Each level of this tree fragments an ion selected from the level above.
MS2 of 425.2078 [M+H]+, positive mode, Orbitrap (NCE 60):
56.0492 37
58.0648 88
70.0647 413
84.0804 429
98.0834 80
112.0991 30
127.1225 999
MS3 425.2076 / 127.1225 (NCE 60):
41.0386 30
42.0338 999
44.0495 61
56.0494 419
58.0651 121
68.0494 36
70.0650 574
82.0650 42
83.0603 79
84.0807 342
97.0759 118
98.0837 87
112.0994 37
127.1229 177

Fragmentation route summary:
C24H29N2O5+, minus C17H14O5 gives C7H15N2+
1. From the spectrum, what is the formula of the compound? C24H28N2O5
2. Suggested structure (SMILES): COc1ccc(-c2coc3cc(OCCN4CCN(C)CC4)ccc3c2=O)cc1OC
